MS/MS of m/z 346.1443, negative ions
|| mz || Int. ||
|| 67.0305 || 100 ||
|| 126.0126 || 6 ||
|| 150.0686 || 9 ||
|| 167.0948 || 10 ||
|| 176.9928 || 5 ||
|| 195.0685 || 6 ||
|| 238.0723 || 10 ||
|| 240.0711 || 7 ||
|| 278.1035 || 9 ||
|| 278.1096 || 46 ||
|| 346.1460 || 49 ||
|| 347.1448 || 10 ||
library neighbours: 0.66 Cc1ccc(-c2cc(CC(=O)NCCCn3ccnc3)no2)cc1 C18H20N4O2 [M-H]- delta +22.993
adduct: [M-H]-
formula: C17H22ClN5O
rdbe: 9
smiles: O=C(NCCCn1ccnc1)NC1CCN(c2cccc(Cl)c2)C1
instrument: Bruker timsTOF Pro 2
collision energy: 20/40/60 eV combined
ccs: 190.9
